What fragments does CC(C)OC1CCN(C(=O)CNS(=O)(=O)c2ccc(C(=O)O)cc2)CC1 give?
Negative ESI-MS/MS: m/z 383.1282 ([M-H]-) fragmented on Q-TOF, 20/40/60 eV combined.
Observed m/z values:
# LARGE, >30%
383.128 [C17H23N2O6S-],141.001 [C6H5O2S-]
# MEDIUM, 5-30%
297.091 [C13H17N2O4S-],279.081 [C13H15N2O3S-],339.137 [C16H23N2O4S-],156.012 [C6H6NO2S-]
# SMALL, <5%
77.039 [C6H5-],213.034 [C8H9N2O3S-]
CCS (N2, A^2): 184.5
